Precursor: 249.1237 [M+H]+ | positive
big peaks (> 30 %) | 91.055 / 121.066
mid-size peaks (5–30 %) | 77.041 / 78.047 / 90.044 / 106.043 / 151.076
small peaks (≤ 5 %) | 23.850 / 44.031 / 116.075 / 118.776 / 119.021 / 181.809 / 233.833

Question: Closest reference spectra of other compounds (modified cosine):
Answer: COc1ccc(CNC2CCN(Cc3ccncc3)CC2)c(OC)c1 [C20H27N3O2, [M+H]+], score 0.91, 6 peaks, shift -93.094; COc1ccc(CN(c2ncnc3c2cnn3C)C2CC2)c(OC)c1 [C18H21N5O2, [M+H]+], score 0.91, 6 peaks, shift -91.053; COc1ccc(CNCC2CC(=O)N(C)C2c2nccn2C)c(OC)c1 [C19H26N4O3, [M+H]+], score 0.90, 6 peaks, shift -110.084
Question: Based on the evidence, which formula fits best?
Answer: C13H16N2O3
Question: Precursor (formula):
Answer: C13H17N2O3+
Question: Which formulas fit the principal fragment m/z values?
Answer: 151.076 C9H11O2+; 121.066 C8H9O+; 106.043 C7H6O+; 91.055 C7H7+; 78.047 C6H6+; 77.041 C6H5+
Question: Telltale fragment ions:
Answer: 91.055 = benzyl/tropylium, 77.041 = phenyl
Question: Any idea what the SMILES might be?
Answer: COc1ccc(OC)c(CNc2cc(C)on2)c1
Question: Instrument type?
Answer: Bruker timsTOF Pro 2
Question: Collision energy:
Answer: 40 eV
Question: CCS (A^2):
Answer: 238.0
